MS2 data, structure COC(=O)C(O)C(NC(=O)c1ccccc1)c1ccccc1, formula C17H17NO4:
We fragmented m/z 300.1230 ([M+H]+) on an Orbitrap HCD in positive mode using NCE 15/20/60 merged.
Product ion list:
* 44.0130:5 "CH2NO+"
* 77.0384:6 "C6H5+"
* 79.0540:10 "C6H7+"
* 91.0539:67 "C7H7+"
* 95.0490:32
* 105.0332:82 "C7H5O+"
* 118.0648:3 "C8H8N+"
* 119.0488:7 "C8H7O+"
* 122.0597:100 "C7H8NO+"
* 240.1023:10 "C15H14NO2+"
* 300.1239:2
